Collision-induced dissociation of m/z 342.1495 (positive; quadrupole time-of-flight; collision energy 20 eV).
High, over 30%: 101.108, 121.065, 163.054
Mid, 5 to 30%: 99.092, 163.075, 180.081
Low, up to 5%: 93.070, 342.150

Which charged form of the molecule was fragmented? [M+H]+
Which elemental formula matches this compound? C15H23N3O4S
What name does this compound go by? 3-(4-methylphenyl)-3-{[(4-methylpiperazin-1-yl)sulfonyl]amino}propanoic acid
Structure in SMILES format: Cc1ccc(C(CC(=O)O)NS(=O)(=O)N2CCN(C)CC2)cc1
